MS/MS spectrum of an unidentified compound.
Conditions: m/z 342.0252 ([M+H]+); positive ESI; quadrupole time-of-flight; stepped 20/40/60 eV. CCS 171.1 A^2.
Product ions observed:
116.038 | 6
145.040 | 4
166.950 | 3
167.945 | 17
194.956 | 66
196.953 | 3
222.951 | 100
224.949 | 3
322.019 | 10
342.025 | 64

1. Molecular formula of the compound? C13H13BrFN3O2
2. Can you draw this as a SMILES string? C(O)C1(F)CCN(C(=O)c2ccc3c(Br)cnn3c2)C1
3. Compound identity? (1-{3-bromopyrazolo[1,5-a]pyridine-6-carbonyl}-3-fluoropyrrolidin-3-yl)methanol
